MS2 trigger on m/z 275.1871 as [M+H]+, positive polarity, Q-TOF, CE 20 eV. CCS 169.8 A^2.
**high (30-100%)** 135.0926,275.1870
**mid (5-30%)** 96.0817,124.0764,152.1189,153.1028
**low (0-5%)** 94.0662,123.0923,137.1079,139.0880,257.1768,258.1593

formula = C15H22N4O
fragments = 153.1028 C8H13N2O+; 152.1189 C8H14N3+; 135.0926 C8H11N2+; 124.0764 C7H10NO+; 96.0817 C6H10N+
rdbe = 7
smiles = Cn1nc(C2CC2)cc1CNC(=O)C12CCC1CNC2
